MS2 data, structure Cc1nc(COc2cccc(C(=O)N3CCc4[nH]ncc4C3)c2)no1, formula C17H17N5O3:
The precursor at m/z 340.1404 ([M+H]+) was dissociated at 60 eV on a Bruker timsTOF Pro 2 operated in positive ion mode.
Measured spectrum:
- 92.0261	100.0 C4H2N3+
- 80.0496	61.8 C5H6N+
- 92.0500	49.4 C6H6N+
- 120.0448	40.8 C7H6NO+
- 119.0608	38.7
- 106.0291	33.7 C6H4NO+
- 147.0559	28.4 C8H7N2O+
- 102.0340	26.3 C7H4N+
- 77.0386	23.6 C6H5+
- 217.0603	21.0
- 78.0339	18.5 C5H4N+
- 65.0388	17.8 C5H5+
